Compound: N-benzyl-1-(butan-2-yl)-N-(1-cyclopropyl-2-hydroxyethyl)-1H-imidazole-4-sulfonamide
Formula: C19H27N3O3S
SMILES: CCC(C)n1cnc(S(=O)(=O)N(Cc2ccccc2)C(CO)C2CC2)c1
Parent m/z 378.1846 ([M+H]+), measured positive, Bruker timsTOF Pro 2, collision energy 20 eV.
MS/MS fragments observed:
major (> 30 %): 294.1280 [C14H20N3O2S+] | moderate (5–30 %): 91.0544 [C7H7+] 296.1258 378.1852 [C19H28N3O3S+]
CCS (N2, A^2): 184.0
